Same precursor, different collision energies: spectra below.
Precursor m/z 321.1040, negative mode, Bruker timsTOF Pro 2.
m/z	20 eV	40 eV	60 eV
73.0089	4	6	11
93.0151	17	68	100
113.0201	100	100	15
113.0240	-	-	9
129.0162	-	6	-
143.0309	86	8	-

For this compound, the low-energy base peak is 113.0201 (C6H3F2-) and the high-energy base peak is 93.0151 (C6H2F-).
{"adduct": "[M-H]-", "fragments": "143.0309 C7H5F2O-; 113.0201 C6H3F2-; 93.0151 C6H2F-; 73.0089 C6H-", "formula": "C16H16F2N2O3", "smiles": "c1cnc(OCC)cc1CNC(=O)c1c(F)ccc(F)c1OC", "name": "N-[(2-ethoxypyridin-4-yl)methyl]-3,6-difluoro-2-methoxybenzamide"}
